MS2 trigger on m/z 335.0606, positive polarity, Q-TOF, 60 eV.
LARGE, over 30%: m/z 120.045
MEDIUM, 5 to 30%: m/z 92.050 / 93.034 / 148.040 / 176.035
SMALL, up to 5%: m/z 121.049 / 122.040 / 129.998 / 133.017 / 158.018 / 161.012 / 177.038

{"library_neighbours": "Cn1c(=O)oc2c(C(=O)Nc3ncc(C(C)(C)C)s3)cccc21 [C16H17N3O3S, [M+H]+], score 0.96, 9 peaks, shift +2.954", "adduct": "[M+H]+", "neutral_mass": "334.0520", "formula": "C16H12ClFN2O3", "fragments": "176.035 C9H6NO3+; 158.018 C7H6ClFN+; 120.045 C7H6NO+; 92.050 C6H6N+", "smiles": "CN(C(=O)c1cccc2c1oc(=O)n2C)c1ccc(F)c(Cl)c1"}
